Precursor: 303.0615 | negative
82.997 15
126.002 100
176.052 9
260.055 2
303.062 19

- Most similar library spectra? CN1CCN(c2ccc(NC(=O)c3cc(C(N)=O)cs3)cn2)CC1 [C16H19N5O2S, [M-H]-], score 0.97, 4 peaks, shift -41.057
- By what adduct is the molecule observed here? [M-H]-
- Which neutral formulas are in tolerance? C15H13FN2O2S (+2.0 ppm), C15H16N2OS2 (-5.4 ppm), C16H14FO3P (+7.6 ppm); 64 CHNOPSFCl formulas within 10 ppm
- Formula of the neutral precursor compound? C15H13FN2O2S
- Label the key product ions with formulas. 176.052 C10H7FNO-; 126.002 C5H4NOS-; 82.997 C4H3S-
- What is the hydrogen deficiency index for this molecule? 10
- Structure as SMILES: NC(=O)c1csc(C(=O)NC2(c3cccc(F)c3)CC2)c1
- Instrument: Bruker timsTOF Pro 2
- CE: 20/40/60 eV combined
- Collision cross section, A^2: 172.4
